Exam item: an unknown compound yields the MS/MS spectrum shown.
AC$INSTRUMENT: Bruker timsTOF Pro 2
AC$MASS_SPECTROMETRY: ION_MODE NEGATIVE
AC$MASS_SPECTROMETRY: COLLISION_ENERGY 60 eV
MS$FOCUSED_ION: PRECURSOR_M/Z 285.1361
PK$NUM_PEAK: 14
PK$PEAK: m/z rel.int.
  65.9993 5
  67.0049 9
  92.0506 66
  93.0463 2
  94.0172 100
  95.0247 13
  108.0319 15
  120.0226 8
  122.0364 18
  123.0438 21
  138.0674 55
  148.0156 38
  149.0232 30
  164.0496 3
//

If [M-H]- is correct, the neutral compound is 285.1361 + 1.0073 = 286.1434 Da.
Neutral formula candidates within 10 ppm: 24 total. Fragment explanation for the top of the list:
C15H18N4O2 +1.4 ppm, 100%
C13H23N2O3P -4.4 ppm, 99%
C14H23ClN2O2 -5.0 ppm, 100%
Equal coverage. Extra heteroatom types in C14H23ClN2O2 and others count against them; C15H18N4O2 stands (+1.4 ppm, RDBE 9).
Fragment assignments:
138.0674 C6H8N3O-, loss of C9H9NO
122.0364 C5H4N3O-, loss of C10H13NO
108.0319 C5H4N2O-, loss of C10H13N2O
95.0247 C4H3N2O-, loss of C11H14N2O
94.0172 C4H2N2O-, loss of C11H15N2O
92.0506 C6H6N-, loss of C9H11N3O2
67.0049 C3HNO-, loss of C12H16N3O
65.9993 C3NO-, loss of C12H17N3O
Parts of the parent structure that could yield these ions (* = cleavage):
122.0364 *Oc1cc(N(*)C)ncn1
108.0319 *COc1cc(*)ncn1
95.0247 *Oc1cc(*)ncn1
94.0172 *Oc1cc(*)ncn1
So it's CCOc1cc(N(C)CC(=O)Nc2ccccc2)ncn1, which fits C15H18N4O2.
